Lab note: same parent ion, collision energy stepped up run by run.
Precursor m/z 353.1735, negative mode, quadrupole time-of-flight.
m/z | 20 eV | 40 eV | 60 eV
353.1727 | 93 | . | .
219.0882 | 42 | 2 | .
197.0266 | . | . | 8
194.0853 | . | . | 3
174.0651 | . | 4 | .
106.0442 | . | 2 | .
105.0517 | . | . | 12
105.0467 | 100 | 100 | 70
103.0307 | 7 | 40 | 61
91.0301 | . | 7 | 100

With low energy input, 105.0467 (C6H5N2-) is the prominent product ion; with high energy input, 91.0301 (C5H3N2-) is.
1. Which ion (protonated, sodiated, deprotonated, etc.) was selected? [M-H]-
2. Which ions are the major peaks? 219.0882 C10H11N4O2-; 105.0467 C6H5N2-; 103.0307 C6H3N2-; 91.0301 C5H3N2-
3. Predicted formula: C18H22N6O2
4. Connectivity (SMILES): CCn1ccnc(N2CCC(NC(=O)c3cc(C#N)cn3C)CC2)c1=O
